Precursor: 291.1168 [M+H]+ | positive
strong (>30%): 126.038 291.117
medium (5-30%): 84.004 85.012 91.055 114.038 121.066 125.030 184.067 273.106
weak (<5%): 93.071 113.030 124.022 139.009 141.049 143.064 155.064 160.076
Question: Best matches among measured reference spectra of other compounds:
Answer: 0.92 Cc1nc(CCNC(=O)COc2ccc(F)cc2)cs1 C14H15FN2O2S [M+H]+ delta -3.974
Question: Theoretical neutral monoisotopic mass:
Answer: 290.1089
Question: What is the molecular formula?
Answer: C15H18N2O2S
Question: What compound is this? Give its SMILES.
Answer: Cc1nc(CCNC(=O)COc2ccccc2C)cs1
Question: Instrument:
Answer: Bruker timsTOF Pro 2
Question: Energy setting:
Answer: 20/40/60 eV combined
Question: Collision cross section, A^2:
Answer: 171.4
